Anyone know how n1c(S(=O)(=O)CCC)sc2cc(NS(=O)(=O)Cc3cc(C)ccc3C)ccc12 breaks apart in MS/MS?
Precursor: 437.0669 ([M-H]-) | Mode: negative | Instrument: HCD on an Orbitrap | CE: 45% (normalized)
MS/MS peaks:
above 30% of base peak: 147.0014 [C7H3N2S-] 254.0179 [C10H10N2O2S2-]
5-30%: 57.9750 107.0165 [C3H7O2S-] 148.0092 [C7H4N2S-] 255.0258 [C10H11N2O2S2-]
